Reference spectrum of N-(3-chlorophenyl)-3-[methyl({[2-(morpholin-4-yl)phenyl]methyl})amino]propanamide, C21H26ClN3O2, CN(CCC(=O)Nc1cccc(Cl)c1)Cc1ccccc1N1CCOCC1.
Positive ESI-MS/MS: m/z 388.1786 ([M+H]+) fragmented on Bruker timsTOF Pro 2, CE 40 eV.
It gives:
S (above 30% of base peak): 176.1076
M (5-30%): 146.0971	148.1126
W (below 5%): 118.0655	120.0814	133.0887	134.0963
Collision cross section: 190.4
